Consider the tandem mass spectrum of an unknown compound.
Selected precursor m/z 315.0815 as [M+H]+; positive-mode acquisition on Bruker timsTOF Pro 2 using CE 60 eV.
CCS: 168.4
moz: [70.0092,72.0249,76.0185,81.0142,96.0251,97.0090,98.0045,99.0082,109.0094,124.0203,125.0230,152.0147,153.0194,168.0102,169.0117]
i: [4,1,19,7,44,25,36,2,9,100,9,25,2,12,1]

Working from [M+H]+: M = 315.0815 - 1.0073 = 314.0742 Da.
Elemental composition C13H15FN2O4S (+1.8 ppm, RDBE 7), picked from 69 formulas within 10 ppm.
Formulas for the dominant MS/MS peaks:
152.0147 C7H3FNO2+, loss of C6H13NO2S
124.0203 C6H3FNO+, loss of C7H13NO3S
Putative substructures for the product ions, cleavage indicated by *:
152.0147 *c1cc2oc(=O)[nH]c2cc1F
Structure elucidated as CCC1(C)CN(S(=O)(=O)c2cc3oc(=O)[nH]c3cc2F)C1; its formula is C13H15FN2O4S.
